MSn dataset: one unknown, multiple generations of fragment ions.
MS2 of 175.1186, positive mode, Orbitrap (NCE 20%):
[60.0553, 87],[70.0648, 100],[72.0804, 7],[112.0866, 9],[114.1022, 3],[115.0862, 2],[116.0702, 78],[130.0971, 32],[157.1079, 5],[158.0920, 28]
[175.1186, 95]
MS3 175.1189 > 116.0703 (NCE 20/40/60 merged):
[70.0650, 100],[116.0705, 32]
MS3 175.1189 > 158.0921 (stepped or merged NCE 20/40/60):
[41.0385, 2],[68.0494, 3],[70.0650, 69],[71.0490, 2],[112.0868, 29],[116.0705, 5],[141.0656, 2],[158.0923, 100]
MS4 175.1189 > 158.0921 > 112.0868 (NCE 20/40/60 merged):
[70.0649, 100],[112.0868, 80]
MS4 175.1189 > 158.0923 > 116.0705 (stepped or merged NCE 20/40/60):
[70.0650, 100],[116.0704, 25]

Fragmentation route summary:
C6H15N4O2+ -(CH5N3)-> C5H10NO2+
C6H15N4O2+ -(H3N)-> C6H12N3O2+ -(CH2O2)-> C5H10N3+
C6H15N4O2+ -(H3N)-> C6H12N3O2+ -(CH2N2)-> C5H10NO2+
- In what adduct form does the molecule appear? [M+H]+
- Based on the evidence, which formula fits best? C6H14N4O2
- Which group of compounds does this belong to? Amino acids, peptides, and analogues
- Suggested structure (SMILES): NC(N)=NCCCC(N)C(=O)O
- What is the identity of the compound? Arginine
